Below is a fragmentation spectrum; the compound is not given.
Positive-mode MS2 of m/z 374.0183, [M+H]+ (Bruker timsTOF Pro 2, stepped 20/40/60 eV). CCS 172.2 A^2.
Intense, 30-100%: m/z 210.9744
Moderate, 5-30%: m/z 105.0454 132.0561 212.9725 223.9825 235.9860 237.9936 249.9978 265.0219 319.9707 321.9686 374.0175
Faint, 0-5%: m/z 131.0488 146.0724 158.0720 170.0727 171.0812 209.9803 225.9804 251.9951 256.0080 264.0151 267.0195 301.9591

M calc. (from [M+H]+): 374.0183 - 1.0073 = 373.0110 Da
Allowing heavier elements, C13H16BrN3O3S fits at +3.9 ppm (RDBE 7).
Fragments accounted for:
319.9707 C9H11BrN3O3S+, loss of C4H6
132.0561 C7H6N3+, loss of C6H11BrO3S
In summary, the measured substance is O=S(=O)(CCOCC1CC1)Nc1ncc2[nH]ccc2c1Br, of composition C13H16BrN3O3S.
